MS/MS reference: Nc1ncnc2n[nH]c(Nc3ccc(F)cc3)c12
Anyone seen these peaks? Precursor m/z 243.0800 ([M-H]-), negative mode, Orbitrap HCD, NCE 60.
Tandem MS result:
41.014 7
50.003 33
65.014 15
66.009 4
67.030 9
68.025 5
90.009 5
92.025 6
94.041 15
107.036 8
110.041 55 C6H5FN-
121.039 21
135.036 100
159.036 5
161.052 11
162.047 13
186.047 22
216.068 25
